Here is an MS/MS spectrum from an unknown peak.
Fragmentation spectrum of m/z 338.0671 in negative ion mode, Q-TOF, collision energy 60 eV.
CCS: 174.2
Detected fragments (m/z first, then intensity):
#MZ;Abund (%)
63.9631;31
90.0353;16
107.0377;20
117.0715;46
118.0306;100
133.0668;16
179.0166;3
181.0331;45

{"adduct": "[M-H]-", "formula": "C16H15F2NO3S", "smiles": "O=S(=O)(Nc1ccccc1OC(F)F)c1ccc2c(c1)CCC2"}
